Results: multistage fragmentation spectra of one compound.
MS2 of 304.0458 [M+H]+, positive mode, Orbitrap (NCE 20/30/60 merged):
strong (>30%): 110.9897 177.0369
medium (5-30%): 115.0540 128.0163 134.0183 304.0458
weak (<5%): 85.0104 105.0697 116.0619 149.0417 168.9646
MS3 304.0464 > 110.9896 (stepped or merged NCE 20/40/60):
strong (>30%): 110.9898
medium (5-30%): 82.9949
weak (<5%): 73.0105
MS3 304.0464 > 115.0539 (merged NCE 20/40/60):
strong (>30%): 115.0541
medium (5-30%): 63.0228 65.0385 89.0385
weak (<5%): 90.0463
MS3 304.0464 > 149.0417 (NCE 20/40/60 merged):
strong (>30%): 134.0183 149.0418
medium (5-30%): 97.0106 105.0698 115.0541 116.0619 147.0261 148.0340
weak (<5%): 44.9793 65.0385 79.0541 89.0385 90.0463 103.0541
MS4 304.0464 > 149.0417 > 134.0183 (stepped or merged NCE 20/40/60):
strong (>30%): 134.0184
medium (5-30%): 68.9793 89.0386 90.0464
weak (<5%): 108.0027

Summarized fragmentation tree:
C15H14NO2S2+ -(C10H11NOS)-> C5H3OS+
C15H14NO2S2+ -(C6H5NO2S)-> C9H9S+ -(CH3)-> C8H6S+
Determine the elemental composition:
C15H13NO2S2
2D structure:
O=C(NCCc1ccc(-c2ccoc2)s1)c1ccsc1
